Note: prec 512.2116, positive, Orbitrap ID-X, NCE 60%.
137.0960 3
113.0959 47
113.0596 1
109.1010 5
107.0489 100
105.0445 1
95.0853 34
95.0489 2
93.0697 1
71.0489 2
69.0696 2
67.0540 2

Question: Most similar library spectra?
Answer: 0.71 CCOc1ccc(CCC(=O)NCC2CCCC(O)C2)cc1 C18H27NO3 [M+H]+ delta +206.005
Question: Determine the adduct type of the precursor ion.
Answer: [M+NH4]+
Question: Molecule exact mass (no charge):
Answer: 494.1788
Question: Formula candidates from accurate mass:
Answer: C15H27ClF4N8O4 (-0.4 ppm), C24H27ClN8S (+2.0 ppm), C24H30O11 (-2.1 ppm), C15H32FN4O11P (-2.3 ppm), C21H39Cl2F2O2PS (+4.9 ppm); 180 CHNOPSFCl formulas within 5 ppm
Question: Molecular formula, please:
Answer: C24H30O11
Question: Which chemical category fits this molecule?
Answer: Organooxygen compounds / Carbohydrates and carbohydrate conjugates
Question: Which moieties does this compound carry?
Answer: ester; phenol; alcohol; glycoside; benzene ring
Question: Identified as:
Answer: challenge-204
Question: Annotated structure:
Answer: CC(O)C(O)(Cc1ccc(O)cc1)C(=O)OCc1ccc(OC2OC(CO)C(O)C(O)C2O)cc1
